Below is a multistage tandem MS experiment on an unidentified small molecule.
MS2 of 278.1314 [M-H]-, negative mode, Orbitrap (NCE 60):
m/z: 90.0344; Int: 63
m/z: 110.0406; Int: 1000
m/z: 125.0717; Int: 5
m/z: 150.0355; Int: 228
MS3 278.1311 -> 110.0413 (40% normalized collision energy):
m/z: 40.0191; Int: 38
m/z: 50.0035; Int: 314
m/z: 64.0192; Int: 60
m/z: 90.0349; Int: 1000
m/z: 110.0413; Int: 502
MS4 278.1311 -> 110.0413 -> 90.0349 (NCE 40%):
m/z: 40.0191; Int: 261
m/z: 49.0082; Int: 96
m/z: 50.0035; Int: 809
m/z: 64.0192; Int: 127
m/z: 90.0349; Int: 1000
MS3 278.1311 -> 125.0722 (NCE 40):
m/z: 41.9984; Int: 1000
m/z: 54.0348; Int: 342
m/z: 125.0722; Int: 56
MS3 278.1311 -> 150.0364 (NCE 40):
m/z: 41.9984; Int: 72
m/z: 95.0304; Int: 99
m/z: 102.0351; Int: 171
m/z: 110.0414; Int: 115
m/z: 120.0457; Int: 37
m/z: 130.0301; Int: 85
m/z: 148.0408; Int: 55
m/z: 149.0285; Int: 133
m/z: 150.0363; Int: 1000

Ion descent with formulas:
C14H17FN3O2- -(C8H12N2O2)-> C6H5FN- -(FH)-> C6H4N-
C14H17FN3O2- -(C8H8FNO)-> C6H9N2O-
C14H17FN3O2- -(C6H12N2O)-> C8H5FNO-
What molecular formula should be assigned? C14H18FN3O2
Proposed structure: CCC1C(=O)NCCN1CC(=O)Nc1cccc(F)c1
Give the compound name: 2-(2-ethyl-3-oxopiperazin-1-yl)-N-(3-fluorophenyl)acetamide
